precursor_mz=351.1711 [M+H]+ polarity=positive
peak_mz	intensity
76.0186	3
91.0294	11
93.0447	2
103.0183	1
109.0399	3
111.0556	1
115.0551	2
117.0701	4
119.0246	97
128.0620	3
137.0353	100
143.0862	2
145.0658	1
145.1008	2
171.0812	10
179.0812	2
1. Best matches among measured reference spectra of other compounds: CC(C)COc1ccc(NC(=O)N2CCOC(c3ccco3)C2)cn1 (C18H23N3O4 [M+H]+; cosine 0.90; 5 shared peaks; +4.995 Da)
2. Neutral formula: C21H22N2O3
3. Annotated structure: CCCn1cc(NC(=O)Cc2coc3cc4c(cc23)CCC4)ccc1=O
4. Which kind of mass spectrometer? Bruker timsTOF Pro 2
5. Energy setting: 60 eV
6. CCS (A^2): 192.5
